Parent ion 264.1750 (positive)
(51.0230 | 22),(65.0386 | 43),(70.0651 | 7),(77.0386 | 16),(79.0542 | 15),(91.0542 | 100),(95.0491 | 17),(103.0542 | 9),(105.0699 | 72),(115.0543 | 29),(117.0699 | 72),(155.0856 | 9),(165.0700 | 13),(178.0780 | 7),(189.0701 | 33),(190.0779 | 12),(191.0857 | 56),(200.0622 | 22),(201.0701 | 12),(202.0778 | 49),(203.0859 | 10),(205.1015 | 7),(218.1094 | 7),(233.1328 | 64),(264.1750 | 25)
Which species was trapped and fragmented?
[M+H]+
Suggest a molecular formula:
C19H21N
Which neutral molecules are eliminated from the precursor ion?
CH5N (methylamine) to 233.1328
Based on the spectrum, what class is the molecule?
Benzenoids > Dibenzocycloheptenes
Deduced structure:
CNCCC=C1c2ccccc2CCc2ccccc21
So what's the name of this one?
nortriptyline
Instrument:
Orbitrap ID-X, MSn scans merged into one pseudo-MS2
CE:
merged NCE 20/30/40/60
